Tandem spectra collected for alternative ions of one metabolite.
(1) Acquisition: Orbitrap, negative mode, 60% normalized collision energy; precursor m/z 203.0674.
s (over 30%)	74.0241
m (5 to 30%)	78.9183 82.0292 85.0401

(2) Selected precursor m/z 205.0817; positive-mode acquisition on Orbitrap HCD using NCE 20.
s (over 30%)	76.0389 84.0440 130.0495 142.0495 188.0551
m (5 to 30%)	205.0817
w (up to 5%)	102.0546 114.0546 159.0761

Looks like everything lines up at 204.0747 from 203.0674 as [M-H]-, 204.0744 from 205.0817 as [M+H]+ neutral.
1. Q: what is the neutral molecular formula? C7H12N2O5
2. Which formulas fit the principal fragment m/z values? from the [M+H]+ precursor, 188.0551 C7H10NO5+, 142.0495 C6H8NO3+, 130.0495 C5H8NO3+, 84.0440 C4H6NO+, 76.0389 C2H6NO2+
3. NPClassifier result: Amino acids and Peptides / Small peptides
4. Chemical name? gamma-Glu-Gly
5. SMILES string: NC(CCC(=O)NCC(=O)O)C(=O)O
6. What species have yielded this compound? Dietes robinsoniana, Dietes iridioides, Dietes bicolor, Agaricus bisporus
